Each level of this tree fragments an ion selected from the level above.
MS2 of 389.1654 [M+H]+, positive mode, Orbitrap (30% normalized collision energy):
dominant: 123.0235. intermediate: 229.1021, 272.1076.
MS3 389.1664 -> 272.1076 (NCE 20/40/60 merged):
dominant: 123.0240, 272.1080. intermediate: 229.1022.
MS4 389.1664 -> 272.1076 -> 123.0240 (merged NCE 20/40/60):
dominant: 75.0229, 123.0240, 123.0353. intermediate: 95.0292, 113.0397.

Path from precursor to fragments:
C24H22FN2O2+ -(C8H7N)-> C16H15FNO2+ -(C9H11NO)-> C7H4FO+
- What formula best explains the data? C24H21FN2O2
- Identify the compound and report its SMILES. COc1ccc(C(CNC(=O)c2ccccc2F)c2c[nH]c3ccccc23)cc1
